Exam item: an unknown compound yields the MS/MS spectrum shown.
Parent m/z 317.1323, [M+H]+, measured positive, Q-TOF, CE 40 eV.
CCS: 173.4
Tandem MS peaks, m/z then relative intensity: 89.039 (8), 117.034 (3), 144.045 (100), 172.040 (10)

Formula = C17H20N2O2S
Smiles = CC(C)C1CN(C(=O)c2cc3ccccc3c(=O)[nH]2)CCS1
